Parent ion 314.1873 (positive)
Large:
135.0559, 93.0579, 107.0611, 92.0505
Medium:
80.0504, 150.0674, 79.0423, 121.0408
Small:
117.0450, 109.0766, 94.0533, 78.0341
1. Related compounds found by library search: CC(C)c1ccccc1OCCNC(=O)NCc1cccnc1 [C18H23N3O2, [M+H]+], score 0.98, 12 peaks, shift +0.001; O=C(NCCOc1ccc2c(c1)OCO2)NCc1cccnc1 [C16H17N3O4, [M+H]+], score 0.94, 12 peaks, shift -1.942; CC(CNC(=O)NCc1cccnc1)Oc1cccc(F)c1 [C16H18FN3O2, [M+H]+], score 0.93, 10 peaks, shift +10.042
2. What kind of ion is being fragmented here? [M+H-H2O]+
3. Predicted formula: C18H25N3O3
4. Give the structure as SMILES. CC(=O)N(C1CCC1)C1CCCN(C(=O)c2cncc(O)c2)CC1
5. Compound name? N-cyclobutyl-N-[1-(5-hydroxypyridine-3-carbonyl)azepan-4-yl]acetamide
6. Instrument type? Bruker timsTOF Pro 2
7. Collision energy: 60 eV
8. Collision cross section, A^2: 169.2
